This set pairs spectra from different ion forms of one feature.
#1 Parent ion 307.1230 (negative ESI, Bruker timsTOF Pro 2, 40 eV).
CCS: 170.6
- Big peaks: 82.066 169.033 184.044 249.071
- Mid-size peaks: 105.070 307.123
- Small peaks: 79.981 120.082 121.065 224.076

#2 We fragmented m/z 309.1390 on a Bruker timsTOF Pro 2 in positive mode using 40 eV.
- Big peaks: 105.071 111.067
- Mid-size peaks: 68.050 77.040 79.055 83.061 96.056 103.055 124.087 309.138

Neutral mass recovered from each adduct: 308.1303 from 307.1230 as [M-H]-; 308.1317 from 309.1390 as [M+H]+.
{"formula": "C14H20N4O2S", "fragments": "from the [M+H]+ precursor, 111.067 C4H7N4+, 105.071 C8H9+, 103.055 C8H7+, 96.056 C4H6N3+, 79.055 C6H7+", "smiles": "CCc1ccccc1S(=O)(=O)NCc1c(C)nnn1CC"}
